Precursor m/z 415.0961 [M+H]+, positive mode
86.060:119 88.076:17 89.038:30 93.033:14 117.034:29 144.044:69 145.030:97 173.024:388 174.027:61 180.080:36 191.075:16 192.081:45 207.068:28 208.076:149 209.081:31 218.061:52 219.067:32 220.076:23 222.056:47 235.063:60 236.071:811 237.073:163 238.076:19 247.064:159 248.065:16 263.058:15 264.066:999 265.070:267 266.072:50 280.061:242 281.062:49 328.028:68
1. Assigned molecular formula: C20H18N2O6S
2. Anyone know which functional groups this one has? amide, sulfonamide, benzene ring, morpholine
3. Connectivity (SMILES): O=C(Nc1ccc(S(=O)(=O)N2CCOCC2)cc1)c1cc(=O)c2ccccc2o1
4. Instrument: Bruker timsTOF Pro 2
5. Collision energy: 40 eV
6. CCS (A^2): 209.2
